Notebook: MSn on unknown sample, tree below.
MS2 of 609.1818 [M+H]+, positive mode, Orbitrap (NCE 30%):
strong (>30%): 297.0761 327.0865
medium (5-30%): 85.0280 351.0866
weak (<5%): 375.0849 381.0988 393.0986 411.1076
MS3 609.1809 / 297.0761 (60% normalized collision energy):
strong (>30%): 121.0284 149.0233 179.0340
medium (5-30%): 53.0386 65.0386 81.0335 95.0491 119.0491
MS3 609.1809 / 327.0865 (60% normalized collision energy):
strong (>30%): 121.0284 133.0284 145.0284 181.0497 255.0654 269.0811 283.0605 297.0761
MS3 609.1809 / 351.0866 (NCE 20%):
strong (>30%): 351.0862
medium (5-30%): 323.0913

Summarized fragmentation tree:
C28H33O15+, minus C11H20O10 gives C17H13O5+
C28H33O15+, minus C10H18O9 gives C18H15O6+
C28H33O15+, minus C8H18O9 gives C20H15O6+
Formula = C28H32O15
Class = Flavonoid glycosides
Smiles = O(C1OC(CO)C(O)C(O)C1O)C1C(c2c(OC)cc3oc(-c4ccc(O)cc4)cc(=O)c3c2O)OC(CO)C(O)C1O
Name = Spinosin
Reported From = Ziziphus jujuba, Ziziphus spina-christi
